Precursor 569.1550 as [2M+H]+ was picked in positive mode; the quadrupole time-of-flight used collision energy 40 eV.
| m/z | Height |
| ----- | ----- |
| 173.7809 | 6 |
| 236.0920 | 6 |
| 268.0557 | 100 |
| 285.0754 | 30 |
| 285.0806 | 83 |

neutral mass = 284.0728
formula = C13H14ClFN2O2
precursor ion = C26H29Cl2F2N4O4+
